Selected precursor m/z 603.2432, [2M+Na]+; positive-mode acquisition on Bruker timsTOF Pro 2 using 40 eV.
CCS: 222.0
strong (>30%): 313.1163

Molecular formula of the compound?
C15H18N2O4
